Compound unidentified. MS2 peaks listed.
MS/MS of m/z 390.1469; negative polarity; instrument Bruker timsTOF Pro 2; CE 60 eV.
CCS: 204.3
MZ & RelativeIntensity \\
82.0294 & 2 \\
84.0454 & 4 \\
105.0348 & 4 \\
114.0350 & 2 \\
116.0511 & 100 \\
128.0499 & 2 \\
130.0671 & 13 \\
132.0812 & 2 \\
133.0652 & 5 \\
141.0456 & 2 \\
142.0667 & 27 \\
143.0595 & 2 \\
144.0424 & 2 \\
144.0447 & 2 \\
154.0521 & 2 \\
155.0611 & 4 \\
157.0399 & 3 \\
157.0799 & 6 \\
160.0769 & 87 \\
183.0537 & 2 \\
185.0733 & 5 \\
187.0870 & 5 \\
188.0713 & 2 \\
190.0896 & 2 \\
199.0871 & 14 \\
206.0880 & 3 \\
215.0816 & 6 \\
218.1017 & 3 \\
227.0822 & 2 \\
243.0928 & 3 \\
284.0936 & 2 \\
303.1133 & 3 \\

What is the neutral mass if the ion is [M-H]-? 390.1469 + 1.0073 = 391.1542 Da.
For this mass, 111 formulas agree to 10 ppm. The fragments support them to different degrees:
C19H22FN3O5 -0.4 ppm, 99%
C15H21N9O2S +0.7 ppm, 99%
C20H26NO5P -1.7 ppm, 99%
C22H21N3O4 +2.5 ppm, 99%
Coverage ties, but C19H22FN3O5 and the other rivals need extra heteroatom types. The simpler C22H21N3O4 is right (+2.5 ppm; RDBE 14).
Interpretation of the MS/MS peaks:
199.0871 C12H11N2O-, loss of C10H9NO3
187.0870 C11H11N2O-, loss of C11H9NO3
160.0769 C10H10NO-, loss of C12H10N2O3
157.0799 C10H9N2-, loss of C12H11NO4
142.0667 C10H8N-, loss of C12H12N2O4
130.0671 C9H8N-, loss of C13H12N2O4
116.0511 C8H6N-, loss of C14H14N2O4
Confirmed: O=C(NC(Cc1c[nH]c2ccccc12)C(=O)O)c1ccc(N2CCCC2=O)cc1 (C22H21N3O4).
